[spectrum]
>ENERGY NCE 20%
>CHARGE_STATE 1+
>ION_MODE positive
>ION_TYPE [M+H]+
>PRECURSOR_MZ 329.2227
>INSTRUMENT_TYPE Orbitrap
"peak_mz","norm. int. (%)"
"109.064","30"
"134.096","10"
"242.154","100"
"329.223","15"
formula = C20H28N2O2
precursor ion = C20H29N2O2+
fragments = 242.154 C16H20NO+, 134.096 C9H12N+, 109.064 C7H9O+
neutral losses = C4H9NO (morpholine) to 242.154
smiles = Cc1cccc(C(CNC(=O)C2C3CCCC32)N2CCOCC2)c1
